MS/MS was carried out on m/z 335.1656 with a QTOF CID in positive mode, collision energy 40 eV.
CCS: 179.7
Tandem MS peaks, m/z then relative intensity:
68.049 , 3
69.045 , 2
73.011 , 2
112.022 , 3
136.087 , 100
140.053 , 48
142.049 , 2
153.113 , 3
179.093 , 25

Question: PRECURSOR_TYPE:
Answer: [M+H]+
Question: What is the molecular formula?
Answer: C15H22N6OS
Question: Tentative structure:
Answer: C1CC(NC(=O)NC(CC)c2ncc(C)s2)c2nc(C)nn2C1
